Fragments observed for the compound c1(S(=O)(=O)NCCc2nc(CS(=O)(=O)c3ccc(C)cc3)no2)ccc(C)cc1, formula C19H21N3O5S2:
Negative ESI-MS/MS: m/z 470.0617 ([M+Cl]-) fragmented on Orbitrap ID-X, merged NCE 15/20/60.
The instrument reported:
strong (>30%): 83.024 251.049 434.084
medium (5-30%): 187.087 194.027
